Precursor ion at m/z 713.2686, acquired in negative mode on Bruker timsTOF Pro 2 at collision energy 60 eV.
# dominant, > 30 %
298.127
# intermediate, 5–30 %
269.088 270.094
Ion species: [2M-H]-. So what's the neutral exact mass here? 357.1388. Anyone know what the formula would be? C17H21F2NO5. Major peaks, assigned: 270.094 C13H14F2NO3-. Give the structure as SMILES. O=C(O)COc1ccc(C(=O)N2CCCC(F)(F)CC2)cc1OCC. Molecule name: 2-[4-(4,4-difluoroazepane-1-carbonyl)-2-ethoxyphenoxy]acetic acid.
